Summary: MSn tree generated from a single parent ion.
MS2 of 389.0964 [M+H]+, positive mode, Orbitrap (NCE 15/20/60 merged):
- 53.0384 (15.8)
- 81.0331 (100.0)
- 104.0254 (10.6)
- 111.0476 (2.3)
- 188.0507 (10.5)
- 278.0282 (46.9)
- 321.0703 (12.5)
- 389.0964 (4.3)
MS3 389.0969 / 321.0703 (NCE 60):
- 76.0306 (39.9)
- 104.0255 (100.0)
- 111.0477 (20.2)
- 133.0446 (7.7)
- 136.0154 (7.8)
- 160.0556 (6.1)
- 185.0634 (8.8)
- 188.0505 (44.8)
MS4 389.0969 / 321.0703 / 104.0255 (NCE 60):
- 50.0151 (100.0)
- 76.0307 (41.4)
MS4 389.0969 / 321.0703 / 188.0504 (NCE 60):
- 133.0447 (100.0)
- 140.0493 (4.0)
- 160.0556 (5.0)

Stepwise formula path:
C19H18FN2O4S+, minus C4H4O gives C15H14FN2O3S+, minus C8H10FN2O2S gives C7H4O+
formula	C19H17FN2O4S
smiles	CN(Cc1ccco1)C(=O)c1cccc(S(=O)(=O)Nc2ccccc2F)c1
